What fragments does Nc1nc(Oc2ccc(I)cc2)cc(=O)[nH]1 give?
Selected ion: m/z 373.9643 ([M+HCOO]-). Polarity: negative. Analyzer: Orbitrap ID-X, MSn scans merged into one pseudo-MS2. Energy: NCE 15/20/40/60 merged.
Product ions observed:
41.0144	7
65.0144	21	C3HN2-
65.9984	10
126.9048	92	I-
217.9470	16
241.9468	10
242.9420	56
259.9687	22
283.9689	17	C9H7IN3-
327.9579	100	C10H7IN3O2-
